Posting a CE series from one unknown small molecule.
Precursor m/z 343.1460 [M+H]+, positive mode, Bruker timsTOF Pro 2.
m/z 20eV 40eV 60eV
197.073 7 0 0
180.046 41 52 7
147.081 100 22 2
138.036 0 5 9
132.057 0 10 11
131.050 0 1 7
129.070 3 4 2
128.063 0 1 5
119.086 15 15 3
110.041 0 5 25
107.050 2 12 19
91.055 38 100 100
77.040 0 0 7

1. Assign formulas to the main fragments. 180.046 C9H7FNO2+; 132.057 C9H8O+; 110.041 C6H5FN+
2. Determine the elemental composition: C19H19FN2O3
3. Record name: 3-acetamido-4-fluoro-N-{[2-(prop-2-en-1-yloxy)phenyl]methyl}benzamide
4. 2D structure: C=CCOc1ccccc1CNC(=O)c1ccc(F)c(NC(C)=O)c1
